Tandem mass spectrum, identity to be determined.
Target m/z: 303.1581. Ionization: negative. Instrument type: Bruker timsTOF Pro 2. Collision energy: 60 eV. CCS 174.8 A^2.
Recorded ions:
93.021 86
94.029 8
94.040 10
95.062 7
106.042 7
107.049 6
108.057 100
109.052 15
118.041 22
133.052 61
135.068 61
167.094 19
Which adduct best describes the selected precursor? [M-H]-
Neutral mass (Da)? 304.1648
Identify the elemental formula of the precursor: C14H19N6O2-
For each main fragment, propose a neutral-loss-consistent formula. 135.068 C6H7N4-, 133.052 C6H5N4-, 118.041 C6H4N3-, 108.057 C5H6N3-, 93.021 C3HN4-
Formula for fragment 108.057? C5H6N3-
Precursor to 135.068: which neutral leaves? C8H12N2O2
Assigned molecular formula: C14H20N6O2
Sum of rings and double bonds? 8
Which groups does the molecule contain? amide, methoxy, pyrrolidine, pyrazole
Structural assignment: COC1CC(c2ncn[nH]2)N(C(=O)Cn2nc(C)cc2C)C1
